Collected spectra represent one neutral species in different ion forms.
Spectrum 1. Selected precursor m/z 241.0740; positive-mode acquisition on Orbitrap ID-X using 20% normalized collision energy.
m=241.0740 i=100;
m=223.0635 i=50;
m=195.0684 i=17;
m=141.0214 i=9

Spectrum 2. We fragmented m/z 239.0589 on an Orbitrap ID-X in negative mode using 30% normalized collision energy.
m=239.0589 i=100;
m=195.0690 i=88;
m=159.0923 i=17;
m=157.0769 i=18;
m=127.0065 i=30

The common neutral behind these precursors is 240.0667 from 241.0740 as [M+H]+; 240.0662 from 239.0589 as [M-H]-.
Formula: C11H13ClN2O2
Fragments: from the [M+H]+ precursor, 223.0635 C11H12ClN2O+, 195.0684 C10H12ClN2+, 141.0214 C6H6ClN2+
Smiles: O=C(O)C1CCN(c2ccc(Cl)cn2)CC1
